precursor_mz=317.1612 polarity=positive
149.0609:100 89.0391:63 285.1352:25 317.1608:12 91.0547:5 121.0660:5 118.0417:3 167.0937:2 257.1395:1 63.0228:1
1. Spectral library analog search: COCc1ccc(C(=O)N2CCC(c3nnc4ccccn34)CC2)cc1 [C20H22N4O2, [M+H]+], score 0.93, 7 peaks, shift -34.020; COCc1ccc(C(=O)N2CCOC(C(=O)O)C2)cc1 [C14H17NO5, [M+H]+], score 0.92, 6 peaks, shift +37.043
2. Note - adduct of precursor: [M+H]+
3. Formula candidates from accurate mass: C16H20N4O3 (+1.2 ppm), C16H20F4N2 (-7.4 ppm), C12H26ClFN2O4 (-8.2 ppm); 37 CHNOPSFCl formulas within 10 ppm
4. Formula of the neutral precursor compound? C16H20N4O3
5. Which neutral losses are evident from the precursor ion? CH4O (methanol) to 285.1352
6. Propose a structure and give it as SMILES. COCc1ccc(C(=O)N2CCCC(c3nc(=O)[nH][nH]3)C2)cc1
7. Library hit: 5-{1-[4-(methoxymethyl)benzoyl]piperidin-3-yl}-2,3-dihydro-1H-1,2,4-triazol-3-one
8. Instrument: Bruker timsTOF Pro 2
9. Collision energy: stepped 20/40/60 eV
10. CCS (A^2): 179.1
